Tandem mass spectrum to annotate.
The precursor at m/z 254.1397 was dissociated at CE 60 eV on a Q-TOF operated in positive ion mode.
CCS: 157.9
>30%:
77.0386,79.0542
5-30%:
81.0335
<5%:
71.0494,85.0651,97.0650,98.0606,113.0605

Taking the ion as [M+H]+, the neutral mass is 254.1397 - 1.0073 = 253.1324 Da.
Of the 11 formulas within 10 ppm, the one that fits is C13H19NO4 (+4.0 ppm, RDBE 5).
Peak-by-peak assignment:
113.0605 C6H9O2+, loss of C7H11NO2
97.0650 C6H9O+, loss of C7H11NO3
85.0651 C5H9O+, loss of C8H11NO3
81.0335 C5H5O+, loss of C8H15NO3
79.0542 C6H7+, loss of C7H13NO4
77.0386 C6H5+, loss of C7H15NO4
The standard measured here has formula C13H19NO4 and structure COC(=O)C1CCC1C(=O)NC1CC2CCC1O2.
